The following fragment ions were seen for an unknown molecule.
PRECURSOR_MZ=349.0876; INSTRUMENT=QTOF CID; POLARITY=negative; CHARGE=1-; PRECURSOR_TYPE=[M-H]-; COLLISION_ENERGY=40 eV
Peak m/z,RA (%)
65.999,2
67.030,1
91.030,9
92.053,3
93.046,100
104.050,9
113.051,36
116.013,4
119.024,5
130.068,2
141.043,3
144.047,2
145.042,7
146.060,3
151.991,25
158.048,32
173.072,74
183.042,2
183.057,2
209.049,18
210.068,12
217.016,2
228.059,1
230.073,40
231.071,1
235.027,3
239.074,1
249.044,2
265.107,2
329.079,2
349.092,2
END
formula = C16H16ClFN4O2
name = N-[4-chloro-3-(cyclopropylcarbamoyl)phenyl]-1-(2-fluoroethyl)-1H-pyrazole-4-carboxamide
smiles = O=C(Nc1ccc(Cl)c(C(=O)NC2CC2)c1)c1cnn(CCF)c1
